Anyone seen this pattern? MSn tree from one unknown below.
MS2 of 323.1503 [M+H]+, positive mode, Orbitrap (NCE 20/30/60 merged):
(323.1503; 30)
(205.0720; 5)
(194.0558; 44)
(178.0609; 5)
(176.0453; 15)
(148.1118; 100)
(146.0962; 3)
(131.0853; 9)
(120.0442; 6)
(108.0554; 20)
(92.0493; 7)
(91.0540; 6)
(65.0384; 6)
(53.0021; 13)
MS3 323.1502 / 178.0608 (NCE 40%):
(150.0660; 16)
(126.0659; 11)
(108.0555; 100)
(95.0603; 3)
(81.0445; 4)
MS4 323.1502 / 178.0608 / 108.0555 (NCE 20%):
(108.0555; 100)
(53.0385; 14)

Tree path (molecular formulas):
C18H19N4O2+, minus C10H11N gives C8H8N3O2+, minus C3H2O2 gives C5H6N3+
Formula: C18H18N4O2
Smiles: Cc1cc2[nH]c(=O)c(C(=O)N3CCC(c4ccccc4)C3)cn2n1
Name: 2-methyl-6-(3-phenylpyrrolidine-1-carbonyl)-4H,5H-pyrazolo[1,5-a]pyrimidin-5-one
